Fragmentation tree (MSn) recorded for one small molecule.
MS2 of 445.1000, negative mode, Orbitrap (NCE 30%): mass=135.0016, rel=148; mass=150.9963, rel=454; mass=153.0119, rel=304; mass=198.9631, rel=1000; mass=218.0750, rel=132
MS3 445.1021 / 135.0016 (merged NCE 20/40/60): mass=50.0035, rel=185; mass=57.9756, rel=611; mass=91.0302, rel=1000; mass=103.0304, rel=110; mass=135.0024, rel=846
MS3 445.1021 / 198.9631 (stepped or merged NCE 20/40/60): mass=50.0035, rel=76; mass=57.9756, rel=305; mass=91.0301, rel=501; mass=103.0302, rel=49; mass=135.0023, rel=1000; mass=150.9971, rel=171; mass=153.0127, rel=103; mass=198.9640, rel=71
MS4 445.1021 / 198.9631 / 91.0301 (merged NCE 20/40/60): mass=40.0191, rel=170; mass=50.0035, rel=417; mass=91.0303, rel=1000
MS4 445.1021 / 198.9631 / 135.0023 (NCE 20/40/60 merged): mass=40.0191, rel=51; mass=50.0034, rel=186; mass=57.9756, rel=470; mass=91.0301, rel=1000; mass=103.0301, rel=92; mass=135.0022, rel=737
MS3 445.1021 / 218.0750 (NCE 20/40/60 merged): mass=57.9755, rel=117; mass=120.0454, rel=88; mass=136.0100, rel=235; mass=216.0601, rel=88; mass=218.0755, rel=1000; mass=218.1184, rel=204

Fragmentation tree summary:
C20H21N4O4S2-, minus C14H18N2O4S gives C6H3N2S-
C20H21N4O4S2-, minus C14H18N2O2 gives C6H3N2O2S2-, minus O2S gives C6H3N2S-
Which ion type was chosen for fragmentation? [M-H]-. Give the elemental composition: C20H22N4O4S2. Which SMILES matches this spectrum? COc1cccc(CNC(=O)C2CCCN(S(=O)(=O)c3cccc4nsnc34)C2)c1.
